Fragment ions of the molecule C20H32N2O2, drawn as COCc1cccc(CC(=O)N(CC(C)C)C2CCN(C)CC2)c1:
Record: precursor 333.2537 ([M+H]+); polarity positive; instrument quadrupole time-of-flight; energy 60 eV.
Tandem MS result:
70.0650,46 C4H8N+; 77.0386,22 C6H5+;
79.0542,24 C6H7+; 83.0725,9 C5H9N+;
96.0809,17 C6H10N+; 98.0965,100 C6H12N+;
103.0542,20 C8H7+; 105.0703,78 C8H9+
Ion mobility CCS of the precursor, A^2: 180.0
